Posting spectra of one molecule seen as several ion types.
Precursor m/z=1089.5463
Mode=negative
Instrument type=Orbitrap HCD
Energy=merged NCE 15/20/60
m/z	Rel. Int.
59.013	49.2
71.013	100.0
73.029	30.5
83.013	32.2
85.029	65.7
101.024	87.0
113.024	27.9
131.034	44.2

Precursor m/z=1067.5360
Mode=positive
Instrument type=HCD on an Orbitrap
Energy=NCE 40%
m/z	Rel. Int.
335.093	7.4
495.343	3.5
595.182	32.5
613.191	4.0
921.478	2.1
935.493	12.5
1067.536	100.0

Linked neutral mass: 1044.5481 from 1089.5463 as [M+HCOO]-, 1044.5468 from 1067.5360 as [M+Na]+
Neutral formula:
C52H84O21
Write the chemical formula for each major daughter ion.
from the [M+HCOO]- precursor, 131.034 C5H7O4-; 101.024 C4H5O3-; 85.029 C4H5O2-; 71.013 C3H3O2-; 59.013 C2H3O2-
Which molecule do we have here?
Jujuboside B
Molecular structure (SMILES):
CC(C)=CC1CC(C)(O)C2C3CCC4C5(C)CCC(OC6OCC(O)C(OC7OC(CO)C(O)C(O)C7OC7OCC(O)C(O)C7O)C6OC6OC(C)C(O)C(O)C6O)C(C)(C)C5CCC4(C)C34COC2(C4)O1
Q: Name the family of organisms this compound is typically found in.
Rhamnaceae
